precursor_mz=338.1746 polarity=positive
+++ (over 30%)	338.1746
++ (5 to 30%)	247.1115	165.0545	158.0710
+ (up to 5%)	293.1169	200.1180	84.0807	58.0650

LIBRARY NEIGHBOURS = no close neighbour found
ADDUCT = [M+H]+
NEUTRAL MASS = 337.1678
CANDIDATE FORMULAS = C19H25F2NS (-0.8 ppm), C21H23NO3 (-1.4 ppm), C12H25FN5O3P (-1.7 ppm), C14H23N7OS (-3.4 ppm), C18H24FNO4 (-4.8 ppm); 20 CHNOPSFCl formulas within 5 ppm
FORMULA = C21H23NO3
FRAGMENTS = 293.1169 C19H17O3+, 247.1115 C18H15O+, 165.0545 C9H9O3+, 58.0650 C3H8N+
CLASS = Benzoxepines / Dibenzoxepines
NAME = Olopatadine
SMILES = CN(C)CCC=C1c2ccccc2COc2ccc(CC(=O)O)cc21
INSTRUMENT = Orbitrap ID-X
COLLISION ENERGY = NCE 20
